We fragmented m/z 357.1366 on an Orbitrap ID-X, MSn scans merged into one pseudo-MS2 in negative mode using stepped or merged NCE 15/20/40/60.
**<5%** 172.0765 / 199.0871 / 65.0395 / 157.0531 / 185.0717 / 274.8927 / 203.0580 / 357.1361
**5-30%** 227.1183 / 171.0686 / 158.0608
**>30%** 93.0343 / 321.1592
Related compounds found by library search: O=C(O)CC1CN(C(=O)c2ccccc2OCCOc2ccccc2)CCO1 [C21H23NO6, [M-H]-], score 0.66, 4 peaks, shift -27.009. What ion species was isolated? [M+Cl]-. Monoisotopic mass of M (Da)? 322.1681. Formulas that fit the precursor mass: C15H23ClN6 (-0.2 ppm), C17H26ClF3 (-1.0 ppm), C10H20F2N8O2 (-1.6 ppm), C20H22N2O2 (-2.9 ppm), C12H24ClFN6O (-3.8 ppm); 14 CHNOPSFCl formulas within 5 ppm. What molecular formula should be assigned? C20H22N2O2. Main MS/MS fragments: 321.1592 C20H21N2O2-, 227.1183 C14H15N2O-, 93.0343 C6H5O-. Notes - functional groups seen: secondary amine; benzene ring; pyridine. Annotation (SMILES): Cc1ccc2[nH]c(CNCCCOc3ccccc3)cc(=O)c2c1.
